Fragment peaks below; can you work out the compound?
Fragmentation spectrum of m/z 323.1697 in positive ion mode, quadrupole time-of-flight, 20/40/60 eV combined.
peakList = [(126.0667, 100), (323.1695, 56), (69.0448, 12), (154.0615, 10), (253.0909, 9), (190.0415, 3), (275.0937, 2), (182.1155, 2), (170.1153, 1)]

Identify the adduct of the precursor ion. [M+H]+
Identify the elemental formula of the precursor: C13H22F3N4O2+
Give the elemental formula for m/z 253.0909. C8H12F3N4O2+
Interpret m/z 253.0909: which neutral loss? C5H10
MolecularFormula: C13H21F3N4O2
Substructure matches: amide; trifluoromethyl
Molecular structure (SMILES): Cc1nn(CC(=O)N(CC(C)(C)C)CC(F)(F)F)c(=O)n1C
